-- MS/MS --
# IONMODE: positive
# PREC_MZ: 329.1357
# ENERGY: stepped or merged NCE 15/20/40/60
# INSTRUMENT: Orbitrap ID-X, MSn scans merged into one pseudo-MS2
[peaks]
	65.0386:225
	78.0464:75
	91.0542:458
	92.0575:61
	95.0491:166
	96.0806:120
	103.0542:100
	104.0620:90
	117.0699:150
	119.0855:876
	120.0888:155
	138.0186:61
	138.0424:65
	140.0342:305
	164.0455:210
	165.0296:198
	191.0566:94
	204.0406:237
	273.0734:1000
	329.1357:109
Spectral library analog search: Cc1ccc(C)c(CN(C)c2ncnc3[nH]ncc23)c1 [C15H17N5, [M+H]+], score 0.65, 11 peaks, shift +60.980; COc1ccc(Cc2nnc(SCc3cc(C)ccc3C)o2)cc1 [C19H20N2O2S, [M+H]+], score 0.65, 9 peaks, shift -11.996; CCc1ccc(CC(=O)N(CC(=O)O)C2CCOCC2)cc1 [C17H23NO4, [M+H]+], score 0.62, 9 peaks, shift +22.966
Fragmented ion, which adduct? [M+H]+
Formula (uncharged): C15H16N6O3
Major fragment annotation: 273.0734 C11H9N6O3+; 204.0406 C9H6N3O3+
Which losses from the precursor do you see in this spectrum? C4H8 (butene) to 273.0734
Identify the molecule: IOX4
Molecular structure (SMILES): CC(C)(C)OC(=O)c1ccc(-n2[nH]cc(-n3ccnn3)c2=O)nc1
